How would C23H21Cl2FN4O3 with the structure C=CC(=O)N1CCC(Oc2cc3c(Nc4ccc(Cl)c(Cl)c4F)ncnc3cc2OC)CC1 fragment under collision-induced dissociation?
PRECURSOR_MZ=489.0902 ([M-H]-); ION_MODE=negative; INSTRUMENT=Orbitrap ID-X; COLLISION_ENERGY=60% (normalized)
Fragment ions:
**Tall (30-100%)** 259.9774 287.9723 301.9877 315.9667 316.9746 329.9824
**Medium (5-30%)** 272.9852 288.9801
